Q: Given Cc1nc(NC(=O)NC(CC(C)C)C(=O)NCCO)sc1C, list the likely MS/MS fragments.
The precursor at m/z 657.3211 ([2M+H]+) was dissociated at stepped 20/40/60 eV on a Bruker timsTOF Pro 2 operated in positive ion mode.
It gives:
# intense (30-100%)
175.1445 [C8H19N2O2+], 155.0273 [C6H7N2OS+], 86.0964 [C5H12N+]
# faint (0-5%)
197.1278
CCS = 256.0
